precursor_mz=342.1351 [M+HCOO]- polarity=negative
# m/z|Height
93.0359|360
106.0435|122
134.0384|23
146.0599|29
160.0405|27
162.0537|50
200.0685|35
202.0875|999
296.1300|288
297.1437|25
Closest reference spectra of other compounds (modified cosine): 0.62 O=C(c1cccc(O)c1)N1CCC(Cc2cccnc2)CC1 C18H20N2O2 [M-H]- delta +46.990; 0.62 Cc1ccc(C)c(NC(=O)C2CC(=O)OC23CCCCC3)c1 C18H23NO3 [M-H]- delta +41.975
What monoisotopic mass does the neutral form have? 297.1365
Provide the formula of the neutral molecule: C18H19NO3
Annotated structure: Cc1ccc(C(=O)N2CCC(Oc3ccccc3)C2)cc1O
MS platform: Bruker timsTOF Pro 2
Energy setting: 40 eV
CCS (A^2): 183.4
